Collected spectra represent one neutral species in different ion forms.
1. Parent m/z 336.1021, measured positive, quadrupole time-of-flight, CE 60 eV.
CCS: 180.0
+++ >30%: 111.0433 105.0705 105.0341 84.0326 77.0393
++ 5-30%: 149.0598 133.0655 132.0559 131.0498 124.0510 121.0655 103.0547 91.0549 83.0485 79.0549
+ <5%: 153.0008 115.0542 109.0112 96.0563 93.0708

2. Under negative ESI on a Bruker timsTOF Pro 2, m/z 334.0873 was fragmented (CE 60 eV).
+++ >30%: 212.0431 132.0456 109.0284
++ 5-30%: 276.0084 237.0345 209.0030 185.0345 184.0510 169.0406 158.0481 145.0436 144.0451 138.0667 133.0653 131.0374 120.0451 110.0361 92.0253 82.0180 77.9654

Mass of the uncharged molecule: 335.0948 from 336.1021 as [M+H]+; 335.0946 from 334.0873 as [M-H]-.
Q: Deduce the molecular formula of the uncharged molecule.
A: C15H17N3O4S
Q: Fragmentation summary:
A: from the [M-H]- precursor, 276.0084 C11H6N3O4S-, 138.0667 C6H8N3O-, 133.0653 C9H9O-, 110.0361 C4H4N3O-, 92.0253 C4H2N3-
Q: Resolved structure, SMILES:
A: c1(OCC)cncc(NS(=O)(=O)c2cccc3c2OCCC3)n1
